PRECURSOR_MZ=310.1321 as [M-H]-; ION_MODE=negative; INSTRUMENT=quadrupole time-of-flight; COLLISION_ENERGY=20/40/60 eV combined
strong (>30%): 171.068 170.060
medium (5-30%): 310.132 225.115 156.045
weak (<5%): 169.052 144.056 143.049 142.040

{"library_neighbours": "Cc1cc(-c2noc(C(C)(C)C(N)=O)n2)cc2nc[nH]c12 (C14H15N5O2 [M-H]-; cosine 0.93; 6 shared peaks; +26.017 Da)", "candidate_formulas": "C11H20F3N5S (+0.7 ppm), C15H22ClN3O2 (-2.2 ppm), C16H17N5O2 (+3.7 ppm), C11H18ClN9 (+6.5 ppm); 27 CHNOPSFCl formulas within 10 ppm", "formula": "C16H17N5O2", "smiles": "Cc1cc(-c2noc(CC(=O)NCC3CC3)n2)cc2nc[nH]c12", "name": "N-(cyclopropylmethyl)-2-[3-(7-methyl-1H-1,3-benzodiazol-5-yl)-1,2,4-oxadiazol-5-yl]acetamide"}
